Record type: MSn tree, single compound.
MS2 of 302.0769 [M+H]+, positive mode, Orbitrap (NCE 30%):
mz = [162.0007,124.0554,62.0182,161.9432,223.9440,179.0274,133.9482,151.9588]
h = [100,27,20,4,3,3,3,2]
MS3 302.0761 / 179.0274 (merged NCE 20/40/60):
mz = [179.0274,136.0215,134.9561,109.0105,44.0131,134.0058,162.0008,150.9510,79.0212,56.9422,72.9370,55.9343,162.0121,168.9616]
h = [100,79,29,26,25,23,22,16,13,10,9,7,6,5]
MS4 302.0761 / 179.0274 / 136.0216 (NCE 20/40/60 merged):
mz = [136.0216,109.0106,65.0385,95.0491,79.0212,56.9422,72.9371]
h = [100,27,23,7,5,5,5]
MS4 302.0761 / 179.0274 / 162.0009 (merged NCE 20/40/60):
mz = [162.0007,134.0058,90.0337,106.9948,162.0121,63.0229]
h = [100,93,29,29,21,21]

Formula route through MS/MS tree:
C15H13FN3OS+, minus C7H6FN gives C8H7N2OS+, minus CHNO gives C7H6NS+
C15H13FN3OS+, minus C7H6FN gives C8H7N2OS+, minus H3N gives C8H4NOS+
FORMULA: C15H12FN3OS
NAME: N-[(1R)-1-(3-fluoropyridin-2-yl)ethyl]-1,3-benzothiazole-6-carboxamide
SMILES: CC(NC(=O)c1ccc2ncsc2c1)c1ncccc1F
